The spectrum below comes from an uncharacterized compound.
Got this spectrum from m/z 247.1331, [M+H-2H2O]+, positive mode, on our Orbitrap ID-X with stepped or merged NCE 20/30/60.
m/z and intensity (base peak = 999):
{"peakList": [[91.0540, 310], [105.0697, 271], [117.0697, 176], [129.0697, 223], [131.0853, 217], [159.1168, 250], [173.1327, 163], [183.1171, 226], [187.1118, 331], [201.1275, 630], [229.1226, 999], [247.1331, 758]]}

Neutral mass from [M+H-2H2O]+: 247.1331 + 35.0139 = 282.1470 Da.
There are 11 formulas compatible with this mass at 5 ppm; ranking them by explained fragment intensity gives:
C15H22O5 +0.8 ppm, 100%
C9H23N4O4P +4.5 ppm, 46%
C8H22N6O3S -1.6 ppm, 42%
C10H23ClN4O3 +3.8 ppm, 35%
C12H23FO6 -3.2 ppm, 32%
m/z 183.1171 fits C15H22O5 (as C14H15+) and rules out C9H23N4O4P.
Best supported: C15H22O5, mass error +0.8 ppm, RDBE 5.
The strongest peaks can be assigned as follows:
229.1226 C15H17O2+, loss of water (H2O)
201.1275 C14H17O+, loss of formic acid (or H2O + CO) (CH2O2)
187.1118 C13H15O+, loss of acetic acid (C2H4O2)
183.1171 C14H15+, loss of CH4O3
159.1168 C12H15+, loss of C3H4O3
105.0697 C8H9+, loss of C7H10O3
91.0540 C7H7+, loss of C8H12O3
State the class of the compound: Terpene lactones
The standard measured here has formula C15H22O5 and structure C=C1C(=O)OC2C1CCC(C)C(CCC(=O)O)C2(C)O.
The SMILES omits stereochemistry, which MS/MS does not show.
